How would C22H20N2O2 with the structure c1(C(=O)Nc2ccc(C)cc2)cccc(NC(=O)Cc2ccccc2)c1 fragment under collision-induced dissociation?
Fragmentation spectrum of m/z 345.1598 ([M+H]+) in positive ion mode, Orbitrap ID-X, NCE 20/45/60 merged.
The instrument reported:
[345.160=999 119.049=938 91.054=306 119.059=126 327.149=102 109.064=83 227.118=82 135.055=82]
